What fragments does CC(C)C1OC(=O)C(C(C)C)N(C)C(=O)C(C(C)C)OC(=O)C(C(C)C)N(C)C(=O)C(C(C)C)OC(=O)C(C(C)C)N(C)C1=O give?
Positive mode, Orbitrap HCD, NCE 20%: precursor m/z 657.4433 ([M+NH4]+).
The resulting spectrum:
High: [196.1334 214.1442 640.4173 [C33H58N3O9+]]
Mid: [427.2813 445.2907 527.3334]
